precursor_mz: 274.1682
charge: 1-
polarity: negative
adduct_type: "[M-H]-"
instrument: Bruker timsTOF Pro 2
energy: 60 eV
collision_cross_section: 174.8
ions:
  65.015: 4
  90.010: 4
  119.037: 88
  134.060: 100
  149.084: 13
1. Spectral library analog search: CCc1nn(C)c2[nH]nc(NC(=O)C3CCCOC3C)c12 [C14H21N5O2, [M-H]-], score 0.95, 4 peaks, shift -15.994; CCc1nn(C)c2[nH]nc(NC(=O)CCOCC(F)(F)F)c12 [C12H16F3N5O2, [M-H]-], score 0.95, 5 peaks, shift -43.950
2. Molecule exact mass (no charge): 275.1746
3. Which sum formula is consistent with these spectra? C14H21N5O
4. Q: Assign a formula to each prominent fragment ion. 149.084 C7H9N4-, 119.037 C5H3N4-
5. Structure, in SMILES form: CCc1nn(C)c2[nH]nc(NC(=O)C3CCCCC3)c12
6. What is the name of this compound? N-{4-ethyl-6-methyl-1H,6H-[1,2]diazolo[3,4-c]pyrazol-3-yl}cyclohexanecarboxamide
